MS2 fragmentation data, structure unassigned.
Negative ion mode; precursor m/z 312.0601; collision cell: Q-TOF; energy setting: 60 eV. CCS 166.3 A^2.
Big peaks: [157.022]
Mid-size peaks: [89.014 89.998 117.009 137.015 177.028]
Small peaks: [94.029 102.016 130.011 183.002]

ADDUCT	[M-H]-
PRECURSOR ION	C13H9F3N3O3-
FORMULA	C13H10F3N3O3
SMILES	O=C(Cn1ccccc1=O)Nc1cc(C(F)(F)F)c[nH]c1=O
